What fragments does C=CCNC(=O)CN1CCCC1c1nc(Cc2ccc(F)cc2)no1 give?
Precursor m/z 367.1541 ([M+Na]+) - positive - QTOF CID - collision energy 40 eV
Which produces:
Ion m/z:
70.9946 82.0650 84.0804 112.0764 167.1180 168.1258 168.1283
Relative:
6 50 28 7 100 7 5
annotation:
- [C5H8N+] [C5H10N+] [C6H10NO+] [C9H15N2O+] [C9H16N2O+] -
Ion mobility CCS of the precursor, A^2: 251.0
